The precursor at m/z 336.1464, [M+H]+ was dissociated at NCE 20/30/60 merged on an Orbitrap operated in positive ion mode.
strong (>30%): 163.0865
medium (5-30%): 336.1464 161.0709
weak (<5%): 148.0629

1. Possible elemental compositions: C15H26FNO2S2 (+0.7 ppm), C16H22N3O3P (-2.3 ppm), C9H19FN9O2P (+2.4 ppm), C18H17N5O2 (+2.7 ppm); 25 CHNOPSFCl formulas within 5 ppm
2. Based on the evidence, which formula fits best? C18H17N5O2
3. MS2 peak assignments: 163.0865 C9H11N2O+, 161.0709 C9H9N2O+
4. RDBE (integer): 13
5. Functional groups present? amide; benzene ring
6. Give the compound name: N-(2-methyl-3-oxo-2,3,5,6,7,8-hexahydrocinnolin-6-yl)quinoxaline-2-carboxamide
7. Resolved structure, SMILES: Cn1nc2c(cc1=O)CC(NC(=O)c1cnc3ccccc3n1)CC2
